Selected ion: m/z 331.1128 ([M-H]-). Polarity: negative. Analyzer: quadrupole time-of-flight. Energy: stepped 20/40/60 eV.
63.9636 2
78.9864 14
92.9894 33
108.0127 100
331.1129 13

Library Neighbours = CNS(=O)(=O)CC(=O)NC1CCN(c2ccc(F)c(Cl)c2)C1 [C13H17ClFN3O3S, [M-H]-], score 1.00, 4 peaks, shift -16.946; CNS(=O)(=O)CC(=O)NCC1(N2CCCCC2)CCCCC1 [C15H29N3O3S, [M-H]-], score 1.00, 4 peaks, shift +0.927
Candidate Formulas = C17H17F5O (+0.4 ppm), C9H22ClFN6O2S (+1.0 ppm), C17H20N2O3S (+1.8 ppm), C13H24F3O2PS (+4.2 ppm), C11H23Cl2FN4O2 (+5.6 ppm); 74 CHNOPSFCl formulas within 10 ppm
Formula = C17H20N2O3S
Precursor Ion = C17H19N2O3S-
Fragments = 108.0127 C2H6NO2S-; 92.9894 CH3NO2S-; 78.9864 CH3O2S-
Groups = amide; sulfonamide; benzene ring
Smiles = CNS(=O)(=O)CC(=O)NCc1ccc(-c2cccc(C)c2)cc1
Name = N-({3'-methyl-[1,1'-biphenyl]-4-yl}methyl)-2-(methylsulfamoyl)acetamide
